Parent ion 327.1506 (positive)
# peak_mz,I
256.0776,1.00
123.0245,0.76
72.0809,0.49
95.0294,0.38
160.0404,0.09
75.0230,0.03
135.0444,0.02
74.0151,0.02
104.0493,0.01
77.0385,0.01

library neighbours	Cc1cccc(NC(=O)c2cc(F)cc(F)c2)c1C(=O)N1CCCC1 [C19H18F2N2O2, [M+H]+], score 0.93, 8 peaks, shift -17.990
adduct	[M+H]+
formula	C19H19FN2O2
neutral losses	C4H9N (pyrrolidine) to 256.0776
rdbe	11
groups	amide; benzene ring; pyrrolidine; aryl fluoride
smiles	Cc1cccc(NC(=O)c2cccc(F)c2)c1C(=O)N1CCCC1
instrument	Bruker timsTOF Pro 2
collision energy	20/40/60 eV combined
ccs	176.2
